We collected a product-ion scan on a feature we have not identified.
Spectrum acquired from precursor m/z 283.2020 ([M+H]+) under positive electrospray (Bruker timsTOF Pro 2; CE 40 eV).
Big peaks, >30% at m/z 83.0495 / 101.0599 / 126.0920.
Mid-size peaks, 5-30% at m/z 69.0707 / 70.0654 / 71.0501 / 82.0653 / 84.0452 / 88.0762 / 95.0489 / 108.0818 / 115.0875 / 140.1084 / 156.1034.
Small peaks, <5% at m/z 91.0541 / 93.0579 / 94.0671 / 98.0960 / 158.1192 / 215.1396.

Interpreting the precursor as [M+H]+ gives M = 283.2020 - 1.0073, i.e. 282.1947 Da.
Neutral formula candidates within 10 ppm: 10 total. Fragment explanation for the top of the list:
C8H26N8OS -1.1 ppm, 36%
C15H26N2O3 +1.3 ppm, 80%
C9H27N6O2P +5.0 ppm, 60%
C8H23FN8O2 +6.8 ppm, 32%
C13H23FN6 -7.4 ppm, 14%
In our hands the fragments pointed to C15H26N2O3: +1.3 ppm, RDBE 4.
Major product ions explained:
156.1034 C8H14NO2+, loss of C7H13NO
126.0920 C7H12NO+, loss of C8H15NO2
101.0599 C5H9O2+, loss of C10H18N2O
84.0452 C4H6NO+, loss of C11H21NO2
83.0495 C5H7O+, loss of C10H20N2O2
Assigned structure C12(CCOC1)CN(C(=O)N(C)C1CCCC1)CC(C)O2; molecular formula C15H26N2O3.
